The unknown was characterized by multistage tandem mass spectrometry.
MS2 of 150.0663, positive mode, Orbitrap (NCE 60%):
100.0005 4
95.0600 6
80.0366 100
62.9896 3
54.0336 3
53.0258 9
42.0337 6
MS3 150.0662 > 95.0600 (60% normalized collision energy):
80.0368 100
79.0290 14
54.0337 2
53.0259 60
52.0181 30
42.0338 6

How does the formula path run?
C7H8N3O+ -(C2HNO)-> C5H7N2+
Adduct: [M+H-H2O]+
Formula: C7H9N3O2
Smiles: c1(N(C)C)cnc(C(=O)O)cn1
